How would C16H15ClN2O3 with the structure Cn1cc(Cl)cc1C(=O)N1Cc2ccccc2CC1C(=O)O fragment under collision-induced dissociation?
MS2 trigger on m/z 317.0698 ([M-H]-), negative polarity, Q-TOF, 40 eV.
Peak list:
INTENSE, over 30%: [114.012 [C5H5ClN-] 158.061 [C10H8NO-]]
MODERATE, 5 to 30%: [130.066 [C9H8N-]]
FAINT, up to 5%: [156.044 99.997 [C4H3ClN-] 273.078 [C15H14ClN2O-]]
